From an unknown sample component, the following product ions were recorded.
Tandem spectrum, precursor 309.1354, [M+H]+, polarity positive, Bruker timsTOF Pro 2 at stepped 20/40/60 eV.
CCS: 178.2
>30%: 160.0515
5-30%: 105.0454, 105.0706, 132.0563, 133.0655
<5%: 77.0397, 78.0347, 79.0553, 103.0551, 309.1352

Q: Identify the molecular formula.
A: C17H16N4O2
Q: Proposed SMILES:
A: Cc1ccn2ncc(C(=O)NCc3ccc4c(c3)COC4)c2n1
Q: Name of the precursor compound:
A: N-[(1,3-dihydro-2-benzofuran-5-yl)methyl]-5-methylpyrazolo[1,5-a]pyrimidine-3-carboxamide
